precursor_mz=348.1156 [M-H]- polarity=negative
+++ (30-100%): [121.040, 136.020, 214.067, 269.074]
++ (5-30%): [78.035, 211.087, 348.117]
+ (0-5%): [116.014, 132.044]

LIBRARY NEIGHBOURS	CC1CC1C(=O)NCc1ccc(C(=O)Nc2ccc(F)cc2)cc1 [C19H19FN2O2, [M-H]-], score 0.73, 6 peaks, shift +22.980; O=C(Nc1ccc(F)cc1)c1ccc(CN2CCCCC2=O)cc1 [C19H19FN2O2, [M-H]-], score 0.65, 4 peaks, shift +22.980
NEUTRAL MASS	349.1227
FORMULA	C20H16FN3O2
FRAGMENTS	214.067 C13H9FNO-, 136.020 C7H3FNO-, 121.040 C6H5N2O-
RDBE	14
SMILES	O=C(NCc1ccc(C(=O)Nc2ccc(F)cc2)cc1)c1ccncc1
INSTRUMENT	Bruker timsTOF Pro 2
COLLISION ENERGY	40 eV
CCS	194.5
